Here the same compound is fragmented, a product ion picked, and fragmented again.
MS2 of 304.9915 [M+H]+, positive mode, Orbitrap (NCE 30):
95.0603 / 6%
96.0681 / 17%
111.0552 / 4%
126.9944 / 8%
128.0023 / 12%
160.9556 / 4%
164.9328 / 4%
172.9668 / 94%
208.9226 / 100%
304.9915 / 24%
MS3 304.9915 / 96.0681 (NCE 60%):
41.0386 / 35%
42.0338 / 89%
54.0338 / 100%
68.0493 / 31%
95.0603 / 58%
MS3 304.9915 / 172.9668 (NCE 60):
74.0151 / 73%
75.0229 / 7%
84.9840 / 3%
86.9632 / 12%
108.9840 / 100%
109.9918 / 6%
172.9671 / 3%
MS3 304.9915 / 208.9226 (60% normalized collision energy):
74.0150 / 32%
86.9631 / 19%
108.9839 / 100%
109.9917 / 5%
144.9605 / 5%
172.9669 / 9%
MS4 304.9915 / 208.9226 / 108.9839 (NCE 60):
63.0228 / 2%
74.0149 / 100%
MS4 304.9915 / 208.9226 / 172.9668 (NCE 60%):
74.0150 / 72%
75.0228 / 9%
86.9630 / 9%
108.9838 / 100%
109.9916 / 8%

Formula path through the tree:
C11H11Cl2N2O2S+, minus C6H3Cl2O2S gives C5H8N2+
C11H11Cl2N2O2S+, minus C5H8N2 gives C6H3Cl2O2S+, minus ClHO2S gives C6H2Cl+
- Elemental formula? C11H10Cl2N2O2S
- SMILES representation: Cc1cc(C)n(S(=O)(=O)c2cc(Cl)ccc2Cl)n1
